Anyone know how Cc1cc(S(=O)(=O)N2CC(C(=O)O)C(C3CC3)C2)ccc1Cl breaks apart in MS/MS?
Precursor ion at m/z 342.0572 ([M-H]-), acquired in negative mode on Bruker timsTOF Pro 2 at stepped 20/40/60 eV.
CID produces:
moz <- c(298.0672, 188.9782, 342.0561, 125.0162, 203.9896)
I <- c(100, 62, 32, 19, 11)
annotation <- c("C14H17ClNO2S-", "C7H6ClO2S-", "C15H17ClNO4S-", "C7H6Cl-", "C7H7ClNO2S-")
Collision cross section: 175.4
